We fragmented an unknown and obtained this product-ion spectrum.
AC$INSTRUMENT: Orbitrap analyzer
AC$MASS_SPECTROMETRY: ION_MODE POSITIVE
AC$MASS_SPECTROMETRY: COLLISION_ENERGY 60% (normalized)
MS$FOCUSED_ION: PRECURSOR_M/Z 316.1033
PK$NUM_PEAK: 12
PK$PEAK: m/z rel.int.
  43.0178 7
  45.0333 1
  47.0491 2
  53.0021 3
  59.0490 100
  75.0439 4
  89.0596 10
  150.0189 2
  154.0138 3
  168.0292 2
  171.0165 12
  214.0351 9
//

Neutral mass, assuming [M+H]+: 316.1033 - 1.0073 = 315.0960 Da.
Neutral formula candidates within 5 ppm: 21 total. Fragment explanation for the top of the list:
C11H17ClF3N3O2 -0.4 ppm, 89%
C9H14ClN9O2 +0.4 ppm, 90%
C14H21NO3S2 -0.8 ppm, 89%
C13H17NO8 +1.9 ppm, 100%
C13H16F2N3O2P +3.8 ppm, 96%
With C13H17NO8, the peak at m/z 150.0189 becomes C7H4NO3+; with C13H16F2N3O2P it stays unassigned.
Final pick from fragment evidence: C13H17NO8, at +1.9 ppm, RDBE 6.
Proposed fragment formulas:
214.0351 C8H8NO6+, loss of C5H10O2
89.0596 C4H9O2+, loss of C9H9NO6
75.0439 C3H7O2+, loss of C10H11NO6
59.0490 C3H7O+, loss of C10H11NO7
43.0178 C2H3O+, loss of C11H15NO7
Q: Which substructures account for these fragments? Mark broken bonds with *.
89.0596 *CC(OC)OC
75.0439 *C(OC)OC
Predicted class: Pyridines and derivatives / Pyridinecarboxylic acids and derivatives
Compound: COC(Cn1cc(C(=O)O)c(=O)c(OC)c1C(=O)OC)OC; Formula: C13H17NO8
